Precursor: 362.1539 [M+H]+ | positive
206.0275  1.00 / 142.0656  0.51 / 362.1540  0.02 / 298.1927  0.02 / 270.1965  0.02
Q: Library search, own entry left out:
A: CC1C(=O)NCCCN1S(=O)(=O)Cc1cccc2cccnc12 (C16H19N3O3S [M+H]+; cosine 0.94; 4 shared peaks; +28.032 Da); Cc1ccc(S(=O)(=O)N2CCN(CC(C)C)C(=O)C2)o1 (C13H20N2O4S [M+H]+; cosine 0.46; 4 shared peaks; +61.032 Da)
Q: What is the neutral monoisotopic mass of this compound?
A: 361.1460
Q: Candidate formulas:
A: C9H25FN7O3PS (+1.4 ppm), C18H23N3O3S (+1.7 ppm), C13H23F4N3O2S (+5.3 ppm), C14H27Cl2F2N3O (-9.1 ppm); 77 CHNOPSFCl formulas within 10 ppm
Q: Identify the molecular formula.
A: C18H23N3O3S
Q: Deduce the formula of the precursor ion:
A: C18H24N3O3S+
Q: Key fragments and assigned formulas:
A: 206.0275 C10H8NO2S+; 142.0656 C10H8N+
Q: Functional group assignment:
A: lactam, sulfonamide, benzene ring, pyridine, piperazine
Q: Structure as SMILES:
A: CC(C)CC1C(=O)NCCN1S(=O)(=O)Cc1cccc2cccnc12
Q: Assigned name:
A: 3-(2-methylpropyl)-4-[(quinolin-8-yl)methanesulfonyl]piperazin-2-one
Q: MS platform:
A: Bruker timsTOF Pro 2
Q: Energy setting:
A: 20 eV
Q: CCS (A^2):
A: 179.2
